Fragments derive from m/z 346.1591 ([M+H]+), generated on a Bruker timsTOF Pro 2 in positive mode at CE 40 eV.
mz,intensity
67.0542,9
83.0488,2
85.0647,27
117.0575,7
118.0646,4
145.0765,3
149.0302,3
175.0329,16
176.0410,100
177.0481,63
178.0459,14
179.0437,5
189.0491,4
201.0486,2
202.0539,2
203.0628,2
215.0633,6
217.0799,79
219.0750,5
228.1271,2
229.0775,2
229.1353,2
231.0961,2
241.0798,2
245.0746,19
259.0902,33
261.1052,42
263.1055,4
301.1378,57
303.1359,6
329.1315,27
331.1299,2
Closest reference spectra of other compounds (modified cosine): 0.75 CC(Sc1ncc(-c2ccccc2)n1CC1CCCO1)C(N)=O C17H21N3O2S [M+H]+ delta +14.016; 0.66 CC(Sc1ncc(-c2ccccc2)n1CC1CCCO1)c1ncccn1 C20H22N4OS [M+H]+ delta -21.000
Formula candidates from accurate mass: C13H18F3N7O (-1.9 ppm), C18H23N3O2S (+2.1 ppm), C11H26ClFN5O2P (+6.2 ppm), C11H24FN3O8 (-8.5 ppm), C15H25Cl2N5 (+9.0 ppm); 59 CHNOPSFCl formulas within 10 ppm
MolecularFormula: C18H23N3O2S
Major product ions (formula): 329.1315 C18H21N2O2S+, 301.1378 C17H21N2OS+, 261.1052 C14H17N2OS+, 259.0902 C14H15N2OS+, 217.0799 C12H13N2S+, 177.0481 C9H9N2S+, 176.0410 C9H8N2S+, 85.0647 C5H9O+
What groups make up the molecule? amide, thioether, benzene ring, imidazole
SMILES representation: CCC(Sc1ncc(-c2ccccc2)n1CC1CCCO1)C(N)=O
Best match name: 2-({1-[(oxolan-2-yl)methyl]-5-phenyl-1H-imidazol-2-yl}sulfanyl)butanamide
